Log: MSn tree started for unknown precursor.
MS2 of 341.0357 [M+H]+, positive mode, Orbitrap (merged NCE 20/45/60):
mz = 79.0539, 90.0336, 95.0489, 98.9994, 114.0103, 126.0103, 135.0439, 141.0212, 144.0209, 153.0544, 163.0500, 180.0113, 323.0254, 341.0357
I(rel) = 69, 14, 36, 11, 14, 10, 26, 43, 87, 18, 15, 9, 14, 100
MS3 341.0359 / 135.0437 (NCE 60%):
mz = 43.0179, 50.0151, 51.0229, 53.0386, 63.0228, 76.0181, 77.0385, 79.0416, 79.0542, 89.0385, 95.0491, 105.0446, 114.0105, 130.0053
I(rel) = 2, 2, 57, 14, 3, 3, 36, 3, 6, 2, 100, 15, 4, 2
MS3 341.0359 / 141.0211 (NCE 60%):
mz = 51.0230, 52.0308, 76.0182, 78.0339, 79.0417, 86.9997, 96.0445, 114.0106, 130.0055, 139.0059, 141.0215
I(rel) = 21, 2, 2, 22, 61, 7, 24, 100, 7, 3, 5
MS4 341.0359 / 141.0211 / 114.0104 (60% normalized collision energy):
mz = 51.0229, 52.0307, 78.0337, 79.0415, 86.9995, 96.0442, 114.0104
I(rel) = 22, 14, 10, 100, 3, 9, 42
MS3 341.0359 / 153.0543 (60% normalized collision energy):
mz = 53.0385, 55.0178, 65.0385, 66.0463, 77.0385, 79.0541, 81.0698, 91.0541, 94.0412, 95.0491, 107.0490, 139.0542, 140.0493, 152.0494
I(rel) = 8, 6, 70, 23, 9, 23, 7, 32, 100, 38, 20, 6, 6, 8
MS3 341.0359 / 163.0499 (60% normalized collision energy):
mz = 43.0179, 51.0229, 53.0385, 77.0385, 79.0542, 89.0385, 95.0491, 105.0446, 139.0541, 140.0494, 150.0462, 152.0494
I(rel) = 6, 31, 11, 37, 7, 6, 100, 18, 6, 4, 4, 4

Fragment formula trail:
C14H14ClN2O4S+, minus C6H7ClN2O2S gives C8H7O2+
C14H14ClN2O4S+, minus C8H8O4S gives C6H6ClN2+, minus CHN gives C5H5ClN+
From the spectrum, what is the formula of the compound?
C14H13ClN2O4S
What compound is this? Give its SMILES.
Cc1cc(S(=O)(=O)NCc2cc(Cl)ccn2)ccc1C(=O)O
